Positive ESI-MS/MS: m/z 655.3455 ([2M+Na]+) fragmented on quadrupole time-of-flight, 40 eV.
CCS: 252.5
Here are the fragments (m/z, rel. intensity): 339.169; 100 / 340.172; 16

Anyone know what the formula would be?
C18H24N2O3
Major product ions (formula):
339.169 C18H24N2NaO3+
Calculate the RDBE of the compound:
8
